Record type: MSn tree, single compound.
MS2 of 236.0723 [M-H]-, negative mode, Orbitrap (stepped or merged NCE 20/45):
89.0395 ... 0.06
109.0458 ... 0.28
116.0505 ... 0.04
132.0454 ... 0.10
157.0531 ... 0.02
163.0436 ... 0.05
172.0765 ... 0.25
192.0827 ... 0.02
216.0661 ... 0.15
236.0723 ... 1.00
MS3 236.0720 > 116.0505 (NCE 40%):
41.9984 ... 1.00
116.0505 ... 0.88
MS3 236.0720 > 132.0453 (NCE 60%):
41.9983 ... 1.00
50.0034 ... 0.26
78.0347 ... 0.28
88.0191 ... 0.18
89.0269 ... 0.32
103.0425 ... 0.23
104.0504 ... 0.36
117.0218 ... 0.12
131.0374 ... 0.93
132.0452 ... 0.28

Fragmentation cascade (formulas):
C12H11FNO3- -(C4H5FO3)-> C8H6N-
C12H11FNO3- -(C4H5FO2)-> C8H6NO-
Q: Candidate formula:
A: C12H12FNO3
Q: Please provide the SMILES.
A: Cc1ccc(F)c(C(=O)NC2(C(=O)O)CC2)c1
